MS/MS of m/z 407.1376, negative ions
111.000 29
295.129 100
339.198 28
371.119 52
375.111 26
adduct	[M-H]-
candidate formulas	C19H25N2O6P (-0.4 ppm), C20H25ClN2O5 (-0.8 ppm), C14H26F2O11 (+1.4 ppm), C18H24N4O5S (-4.6 ppm); 85 CHNOPSFCl formulas within 5 ppm
formula	C20H25ClN2O5
precursor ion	C20H24ClN2O5-
fragments	375.111 C19H20ClN2O4-, 295.129 C14H19N2O5-, 111.000 C6H4Cl-
name	Levamlodipine
smiles	CCOC(=O)C1=C(COCCN)NC(C)=C(C(=O)OC)C1c1ccccc1Cl
instrument	Orbitrap ID-X
collision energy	NCE 20
